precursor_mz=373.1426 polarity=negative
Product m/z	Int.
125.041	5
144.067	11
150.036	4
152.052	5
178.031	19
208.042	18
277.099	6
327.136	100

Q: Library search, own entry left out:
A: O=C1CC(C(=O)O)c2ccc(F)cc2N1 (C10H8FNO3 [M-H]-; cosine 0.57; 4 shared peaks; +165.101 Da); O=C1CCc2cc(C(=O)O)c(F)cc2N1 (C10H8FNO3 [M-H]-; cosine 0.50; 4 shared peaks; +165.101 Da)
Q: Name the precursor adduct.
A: [M+HCOO]-
Q: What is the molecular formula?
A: C15H21FN2O5
Q: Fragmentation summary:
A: 327.136 C15H20FN2O5-; 208.042 C10H7FNO3-; 178.031 C9H5FNO2-
Q: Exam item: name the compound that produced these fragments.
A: 1-[(6-fluoro-2,4-dihydro-1,3-benzodioxin-8-yl)methyl]-3-(1-hydroxy-4-methoxybutan-2-yl)urea
Q: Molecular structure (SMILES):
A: COCCC(CO)NC(=O)NCc1cc(F)cc2c1OCOC2
Q: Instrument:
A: Bruker timsTOF Pro 2
Q: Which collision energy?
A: 20/40/60 eV combined
Q: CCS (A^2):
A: 184.8
